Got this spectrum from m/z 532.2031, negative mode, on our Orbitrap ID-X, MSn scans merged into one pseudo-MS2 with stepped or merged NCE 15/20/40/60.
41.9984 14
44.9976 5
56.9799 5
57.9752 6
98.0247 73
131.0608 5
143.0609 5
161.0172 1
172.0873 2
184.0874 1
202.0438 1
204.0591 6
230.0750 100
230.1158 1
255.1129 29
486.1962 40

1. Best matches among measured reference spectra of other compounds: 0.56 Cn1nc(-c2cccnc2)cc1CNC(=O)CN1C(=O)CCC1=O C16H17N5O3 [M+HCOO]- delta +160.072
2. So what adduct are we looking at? [M+HCOO]-
3. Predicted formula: C27H29N5O2S
4. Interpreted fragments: 486.1962 C27H28N5O2S-, 230.0750 C12H12N3S-, 204.0591 C10H10N3S-, 98.0247 C4H4NO2-, 41.9984 CNO-
5. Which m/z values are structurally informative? 41.9984 = cyanate
6. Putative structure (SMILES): C(CNC(=O)CCC(=O)N1CCSc2c1c(C)nn2-c1ccccc1)c1c[nH]c2ccc(C)cc12
